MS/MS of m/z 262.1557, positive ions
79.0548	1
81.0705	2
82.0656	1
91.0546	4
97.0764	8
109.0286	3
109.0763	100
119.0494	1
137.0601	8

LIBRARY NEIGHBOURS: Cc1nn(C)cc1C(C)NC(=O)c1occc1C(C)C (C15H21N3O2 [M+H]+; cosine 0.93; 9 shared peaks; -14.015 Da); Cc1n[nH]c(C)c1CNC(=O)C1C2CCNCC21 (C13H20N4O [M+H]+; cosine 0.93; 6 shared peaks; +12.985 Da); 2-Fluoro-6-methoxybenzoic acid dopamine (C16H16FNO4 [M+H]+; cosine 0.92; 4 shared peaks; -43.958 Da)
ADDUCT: [M+H]+
FORMULA: C14H19N3O2
FRAGMENTS: 137.0601 C8H9O2+; 109.0763 C6H9N2+; 109.0286 C6H5O2+; 97.0764 C5H9N2+; 91.0546 C7H7+
GROUPS: amide; furan; pyrazole
SMILES: Cc1c(CNC(=O)c2occc2C(C)C)cnn1C
NAME: N-[(1,5-dimethyl-1H-pyrazol-4-yl)methyl]-3-(propan-2-yl)furan-2-carboxamide
INSTRUMENT: Bruker timsTOF Pro 2
COLLISION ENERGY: 40 eV
CCS: 168.6
